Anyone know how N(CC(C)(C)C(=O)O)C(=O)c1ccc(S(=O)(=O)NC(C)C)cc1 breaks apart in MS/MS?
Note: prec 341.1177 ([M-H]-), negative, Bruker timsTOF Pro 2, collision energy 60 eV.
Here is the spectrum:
strong (>30%): 92.051 [C6H6N-] 122.029 [C3H8NO2S-] 139.994 [C6H4O2S-] 141.002 [C6H5O2S-] 156.013 [C6H6NO2S-]
medium (5-30%): 63.963 [O2S-] 64.969 [HO2S-] 77.040 [C6H5-] 118.067 [C8H8N-] 198.055 198.059 [C9H12NO2S-]
weak (<5%): 79.982 [H2NO2S-] 93.033
Ion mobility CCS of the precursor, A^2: 188.1
